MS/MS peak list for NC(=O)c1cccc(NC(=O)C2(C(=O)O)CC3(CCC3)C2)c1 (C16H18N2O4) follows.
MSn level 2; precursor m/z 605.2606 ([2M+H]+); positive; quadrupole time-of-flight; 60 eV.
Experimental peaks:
strong (>30%): 137.0721 200.0348
medium (5-30%): 93.0713 94.0658
weak (<5%): 77.0377 81.0692 91.0552 121.0669 138.0704 286.1075
CCS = 245.3
